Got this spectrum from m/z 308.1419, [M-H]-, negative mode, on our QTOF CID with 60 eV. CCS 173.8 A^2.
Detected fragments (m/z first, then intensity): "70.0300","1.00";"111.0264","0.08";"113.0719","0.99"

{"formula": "C15H20FN3O3", "smiles": "COc1ccc(C(C)NC(=O)N2CCC(C(N)=O)C2)cc1F"}
